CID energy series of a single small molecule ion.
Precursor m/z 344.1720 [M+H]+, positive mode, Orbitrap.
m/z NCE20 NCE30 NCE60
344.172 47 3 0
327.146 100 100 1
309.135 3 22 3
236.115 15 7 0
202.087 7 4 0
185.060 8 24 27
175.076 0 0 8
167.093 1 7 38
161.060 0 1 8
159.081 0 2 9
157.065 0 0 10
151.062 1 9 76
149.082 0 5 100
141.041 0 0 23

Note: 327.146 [C17H19N4O3+] is the top peak at low CE, replaced by 149.082 [C7H9N4+] once the energy is high.
FRAGMENTS: 327.146 C17H19N4O3+, 309.135 C17H17N4O2+, 236.115 C10H14N5O2+, 185.060 C12H9O2+, 151.062 C6H7N4O+, 149.082 C7H9N4+
FORMULA: C17H21N5O3
NAME: 2-(3-Hydroxypropyl)-7-(4-methoxyphenyl)-5-methyl-4,7-dihydro-[1,2,4]triazolo[1,5-a]pyrimidine-6-carboxamide
SMILES: COc1ccc(C2C(C(N)=O)=C(C)Nc3nc(CCCO)nn32)cc1
